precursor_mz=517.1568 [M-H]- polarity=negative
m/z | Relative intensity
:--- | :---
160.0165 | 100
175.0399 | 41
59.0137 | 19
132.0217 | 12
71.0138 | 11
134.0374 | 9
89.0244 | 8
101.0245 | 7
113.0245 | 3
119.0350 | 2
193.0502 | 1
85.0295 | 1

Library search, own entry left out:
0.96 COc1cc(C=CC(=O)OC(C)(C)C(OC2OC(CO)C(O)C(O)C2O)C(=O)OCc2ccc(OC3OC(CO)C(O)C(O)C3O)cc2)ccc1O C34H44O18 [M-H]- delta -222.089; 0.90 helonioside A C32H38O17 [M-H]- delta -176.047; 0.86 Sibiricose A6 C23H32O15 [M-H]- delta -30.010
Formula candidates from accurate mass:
C22H30O14 (+1.0 ppm), C18H29ClF6N2O6 (+4.3 ppm), C26H25F3N2O6 (-4.6 ppm); 246 CHNOPSFCl formulas within 5 ppm
Empirical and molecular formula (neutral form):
C22H30O14
Any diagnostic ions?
113.0245 = hexuronic-acid or hexose ring fragment, 59.0137 = acetate or sugar cross-ring ion
NPClassifier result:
Shikimates and Phenylpropanoids; Phenylpropanoids (C6-C3); Cinnamic acids and derivatives
SMILES:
COc1cc(C=CC(=O)OC2C(O)C(CO)OC2(CO)OC2OC(CO)C(O)C(O)C2O)ccc1O
What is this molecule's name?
Sibiricose A5
It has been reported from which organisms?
Polygala tenuifolia, Polygala sibirica, among others
Instrument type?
Orbitrap ID-X
Energy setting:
NCE 60
